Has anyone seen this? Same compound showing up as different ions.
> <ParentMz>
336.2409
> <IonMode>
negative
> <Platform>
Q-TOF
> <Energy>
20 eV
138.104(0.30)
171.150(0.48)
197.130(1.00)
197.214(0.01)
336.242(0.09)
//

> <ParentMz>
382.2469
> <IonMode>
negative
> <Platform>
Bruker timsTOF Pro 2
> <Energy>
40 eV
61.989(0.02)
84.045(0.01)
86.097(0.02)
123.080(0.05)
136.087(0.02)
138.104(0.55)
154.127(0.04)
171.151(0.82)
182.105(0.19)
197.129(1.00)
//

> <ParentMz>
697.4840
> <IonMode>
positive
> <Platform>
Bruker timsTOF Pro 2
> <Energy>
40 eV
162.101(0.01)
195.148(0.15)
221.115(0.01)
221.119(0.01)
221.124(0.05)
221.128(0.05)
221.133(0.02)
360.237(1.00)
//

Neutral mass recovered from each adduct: 337.2482 from 336.2409 as [M-H]-; 337.2487 from 382.2469 as [M+HCOO]-; 337.2474 from 697.4840 as [2M+Na]+.
Top-ranked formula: C17H31N5O2
Can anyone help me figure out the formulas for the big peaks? from the [M-H]- precursor, 197.130 C10H17N2O2-; 171.150 C9H19N2O-; 138.104 C7H12N3-
Annotation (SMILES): CCCc1cc(NC(=O)NC(C)(C)C(=O)NCC(C)(C)C)n(C)n1
